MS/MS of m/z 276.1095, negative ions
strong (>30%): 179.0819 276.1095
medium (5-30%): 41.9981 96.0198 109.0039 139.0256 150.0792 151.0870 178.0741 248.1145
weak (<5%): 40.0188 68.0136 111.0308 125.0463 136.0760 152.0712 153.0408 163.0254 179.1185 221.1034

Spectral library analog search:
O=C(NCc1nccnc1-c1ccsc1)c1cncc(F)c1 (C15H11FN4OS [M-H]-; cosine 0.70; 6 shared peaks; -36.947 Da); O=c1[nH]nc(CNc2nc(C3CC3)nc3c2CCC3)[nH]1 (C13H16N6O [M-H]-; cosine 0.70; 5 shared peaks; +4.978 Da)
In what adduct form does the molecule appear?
[M-H]-
Formulas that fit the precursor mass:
C9H19ClF3N3O (-0.4 ppm), C11H19NO7 (+2.3 ppm), C12H15N5O3 (-2.6 ppm); 9 CHNOPSFCl formulas within 5 ppm
Formula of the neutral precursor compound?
C12H15N5O3
Substructure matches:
amide
Connectivity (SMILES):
C(=O)(NCc1nc(=O)[nH][nH]1)c1coc(C2CCCC2)n1
Name:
2-cyclopentyl-N-[(5-oxo-4,5-dihydro-1H-1,2,4-triazol-3-yl)methyl]-1,3-oxazole-4-carboxamide
Instrument:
Orbitrap ID-X
Energy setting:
NCE 30
